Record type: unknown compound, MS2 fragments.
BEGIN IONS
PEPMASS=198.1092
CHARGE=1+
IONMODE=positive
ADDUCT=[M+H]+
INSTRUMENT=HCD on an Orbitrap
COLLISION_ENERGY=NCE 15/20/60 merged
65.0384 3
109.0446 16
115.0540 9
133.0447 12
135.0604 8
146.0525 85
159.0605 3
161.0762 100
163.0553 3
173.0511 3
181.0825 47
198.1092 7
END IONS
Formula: C11H13F2N
Name: Mofegiline
Smiles: NCC(=CF)CCc1ccc(F)cc1
